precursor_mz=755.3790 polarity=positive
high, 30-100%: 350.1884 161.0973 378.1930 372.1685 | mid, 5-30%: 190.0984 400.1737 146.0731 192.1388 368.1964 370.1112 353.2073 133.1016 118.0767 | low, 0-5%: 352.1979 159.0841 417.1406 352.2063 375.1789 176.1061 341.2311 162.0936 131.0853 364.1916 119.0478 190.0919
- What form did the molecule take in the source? [2M+H]+
- What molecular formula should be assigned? C21H23N5O2
- Assign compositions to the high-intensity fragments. 378.1930 C21H24N5O2+, 192.1388 C12H18NO+, 161.0973 C11H13O+
- Structure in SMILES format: COc1cccc(C2CC(N(C)C(=O)Cn3nnc(-c4ccccc4)n3)C2)c1
- Instrument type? Bruker timsTOF Pro 2
- Collision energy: 40 eV
- CCS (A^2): 270.4
